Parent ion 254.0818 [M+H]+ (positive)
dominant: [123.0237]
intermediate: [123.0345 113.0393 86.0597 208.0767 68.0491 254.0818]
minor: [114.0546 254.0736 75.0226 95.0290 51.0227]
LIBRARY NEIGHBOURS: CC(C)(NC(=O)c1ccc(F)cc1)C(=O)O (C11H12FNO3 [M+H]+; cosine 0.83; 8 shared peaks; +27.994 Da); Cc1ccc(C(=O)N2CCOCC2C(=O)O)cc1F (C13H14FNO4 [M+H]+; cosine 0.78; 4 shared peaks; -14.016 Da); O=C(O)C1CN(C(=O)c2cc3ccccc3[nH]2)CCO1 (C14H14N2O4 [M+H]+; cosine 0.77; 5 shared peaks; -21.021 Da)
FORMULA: C12H12FNO4
NEUTRAL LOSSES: CH2O2 (formic acid (or H2O + CO)) to 208.0767
RDBE: 7
SMILES: O=C(O)C1CC(O)CN1C(=O)c1ccc(F)cc1
INSTRUMENT: Orbitrap ID-X
COLLISION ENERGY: NCE 20/30/60 merged
